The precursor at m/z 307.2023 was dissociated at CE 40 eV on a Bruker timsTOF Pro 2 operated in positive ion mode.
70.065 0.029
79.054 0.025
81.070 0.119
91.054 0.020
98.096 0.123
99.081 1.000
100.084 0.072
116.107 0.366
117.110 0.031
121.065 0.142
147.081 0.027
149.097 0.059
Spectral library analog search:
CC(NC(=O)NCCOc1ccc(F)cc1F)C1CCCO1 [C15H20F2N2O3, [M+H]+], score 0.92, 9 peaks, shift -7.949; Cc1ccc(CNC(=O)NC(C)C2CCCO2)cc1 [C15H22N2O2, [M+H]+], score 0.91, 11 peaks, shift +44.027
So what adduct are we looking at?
[M+H]+
Candidate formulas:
C17H26N2O3 (+2.2 ppm), C16H31ClO3 (-3.8 ppm), C17H26F4 (-6.7 ppm), C12H24F2N6O (-9.6 ppm); 14 CHNOPSFCl formulas within 10 ppm
Molecular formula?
C17H26N2O3
Major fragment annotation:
149.097 C10H13O+, 121.065 C8H9O+, 116.107 C6H14NO+, 99.081 C6H11O+, 98.096 C6H12N+, 81.070 C6H9+
Any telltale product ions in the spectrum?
121.065 = methoxybenzyl; 91.054 = benzyl/tropylium
Double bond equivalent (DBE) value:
6
Does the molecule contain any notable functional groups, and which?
methoxy; urea; benzene ring
Q: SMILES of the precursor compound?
C(C)(NC(=O)NCCCc1ccc(OC)cc1)C1CCCO1
Library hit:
1-[3-(4-methoxyphenyl)propyl]-3-[1-(oxolan-2-yl)ethyl]urea
